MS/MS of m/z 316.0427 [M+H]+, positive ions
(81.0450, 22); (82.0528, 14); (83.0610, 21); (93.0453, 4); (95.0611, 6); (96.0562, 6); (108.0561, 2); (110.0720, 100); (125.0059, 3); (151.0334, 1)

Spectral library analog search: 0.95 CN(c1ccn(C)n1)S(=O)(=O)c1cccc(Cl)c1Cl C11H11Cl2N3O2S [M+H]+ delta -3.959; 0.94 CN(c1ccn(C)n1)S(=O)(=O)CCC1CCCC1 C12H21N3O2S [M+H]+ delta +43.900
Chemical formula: C11H13N3O4S2
State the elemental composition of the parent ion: C11H14N3O4S2+
For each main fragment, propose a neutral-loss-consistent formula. 110.0720 C5H8N3+, 95.0611 C5H7N2+, 83.0610 C4H7N2+, 82.0528 C4H6N2+, 81.0450 C4H5N2+
Candidate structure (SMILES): Cc1cc(S(=O)(=O)N(C)c2ccn(C)n2)sc1C(=O)O
Which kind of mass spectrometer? Bruker timsTOF Pro 2
CE: 60 eV
Collision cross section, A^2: 166.5
